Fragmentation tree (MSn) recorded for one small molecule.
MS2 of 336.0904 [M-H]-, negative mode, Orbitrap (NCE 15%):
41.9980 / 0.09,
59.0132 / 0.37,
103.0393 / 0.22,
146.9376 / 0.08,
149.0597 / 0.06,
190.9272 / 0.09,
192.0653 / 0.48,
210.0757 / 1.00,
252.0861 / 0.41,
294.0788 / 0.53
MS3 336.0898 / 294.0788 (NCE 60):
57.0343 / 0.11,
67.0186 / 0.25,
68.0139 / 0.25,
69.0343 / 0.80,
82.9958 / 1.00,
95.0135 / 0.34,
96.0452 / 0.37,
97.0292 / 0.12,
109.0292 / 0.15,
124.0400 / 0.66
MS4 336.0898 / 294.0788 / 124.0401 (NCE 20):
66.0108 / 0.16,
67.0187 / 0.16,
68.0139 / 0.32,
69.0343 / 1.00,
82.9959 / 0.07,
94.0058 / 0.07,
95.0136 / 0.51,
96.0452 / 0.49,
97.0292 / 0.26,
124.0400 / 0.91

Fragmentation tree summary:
C16H18NO5S-, minus C2H2O gives C14H16NO4S-, minus C8H10O2S gives C6H6NO2-
1. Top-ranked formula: C16H19NO5S
2. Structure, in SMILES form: CC(=O)OC(C)(C)C(=O)NCC(O)(c1ccco1)c1cccs1
3. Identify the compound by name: 1-((2-(furan-2-yl)-2-hydroxy-2-(thiophen-2-yl)ethyl)amino)-2-methyl-1-oxopropan-2-yl acetate
